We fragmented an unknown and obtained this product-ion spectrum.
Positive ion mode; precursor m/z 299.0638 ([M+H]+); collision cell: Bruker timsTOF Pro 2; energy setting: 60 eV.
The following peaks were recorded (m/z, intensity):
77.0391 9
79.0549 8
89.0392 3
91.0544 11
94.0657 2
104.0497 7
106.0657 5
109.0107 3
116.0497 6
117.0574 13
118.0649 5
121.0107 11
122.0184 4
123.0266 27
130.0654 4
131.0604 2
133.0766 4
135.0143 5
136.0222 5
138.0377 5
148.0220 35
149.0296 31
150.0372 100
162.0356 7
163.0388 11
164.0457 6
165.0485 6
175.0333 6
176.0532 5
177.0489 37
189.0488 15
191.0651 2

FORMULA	C11H14N4O2S2
SMILES	O=S(N)(=O)NC1CN(c2nc3c(C)cccc3s2)C1
